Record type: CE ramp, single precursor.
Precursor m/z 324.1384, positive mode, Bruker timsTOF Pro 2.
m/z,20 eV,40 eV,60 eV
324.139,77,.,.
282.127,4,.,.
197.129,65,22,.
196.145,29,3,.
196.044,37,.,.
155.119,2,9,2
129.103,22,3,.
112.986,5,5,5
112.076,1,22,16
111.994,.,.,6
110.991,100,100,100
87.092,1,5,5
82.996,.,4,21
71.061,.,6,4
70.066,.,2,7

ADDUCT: [M+H]+
FRAGMENTS: 197.129 C10H17N2O2+, 196.145 C10H18N3O+, 196.044 C9H10NO2S+, 129.103 C6H13N2O+, 112.076 C6H10NO+, 110.991 C5H3OS+, 82.996 C4H3S+
FORMULA: C15H21N3O3S
SMILES: CC(=O)N1CCN(C(=O)CCCNC(=O)c2ccsc2)CC1
